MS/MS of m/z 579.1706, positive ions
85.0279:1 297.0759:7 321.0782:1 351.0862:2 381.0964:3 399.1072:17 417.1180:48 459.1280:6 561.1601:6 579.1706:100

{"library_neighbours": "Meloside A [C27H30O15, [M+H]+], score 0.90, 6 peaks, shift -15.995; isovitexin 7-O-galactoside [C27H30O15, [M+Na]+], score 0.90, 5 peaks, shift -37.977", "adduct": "[M+H]+", "neutral_mass": "578.1636", "formula": "C27H30O14", "fragments": "561.1601 C27H29O13+, 459.1280 C23H23O10+, 417.1180 C21H21O9+, 399.1072 C21H19O8+, 297.0759 C17H13O5+", "groups": "phenol; alcohol; glycoside; benzene ring", "smiles": "O=c1c(-c2ccc(OC3OC(CO)C(O)C(O)C3O)cc2)coc2c(C3OC(CO)C(O)C(O)C3O)c(O)ccc12", "instrument": "Orbitrap ID-X", "collision_energy": "NCE 20%"}
